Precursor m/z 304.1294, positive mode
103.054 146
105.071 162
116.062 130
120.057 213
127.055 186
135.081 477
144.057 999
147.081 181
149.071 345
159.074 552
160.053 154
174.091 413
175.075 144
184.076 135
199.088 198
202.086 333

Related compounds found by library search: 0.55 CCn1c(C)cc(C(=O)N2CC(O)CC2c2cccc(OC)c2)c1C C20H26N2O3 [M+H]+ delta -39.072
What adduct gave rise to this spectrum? [M+H]+
Possible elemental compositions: C15H17N3O4 (+0.7 ppm), C10H20F3N3O2S (-2.3 ppm), C13H14FN7O (-7.5 ppm), C8H22N3O7P (+8.5 ppm); 37 CHNOPSFCl formulas within 10 ppm
What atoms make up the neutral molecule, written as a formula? C15H17N3O4
Label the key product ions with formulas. 202.086 C12H12NO2+, 174.091 C11H12NO+, 160.053 C8H6N3O+, 147.081 C10H11O+, 135.081 C9H11O+, 127.055 C10H7+, 120.057 C6H6N3+, 105.071 C8H9+
Enter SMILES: COc1cccc(C2CC(O)CN2C(=O)c2noc(C)n2)c1
Instrument: Bruker timsTOF Pro 2
Collision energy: 40 eV
CCS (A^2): 169.0
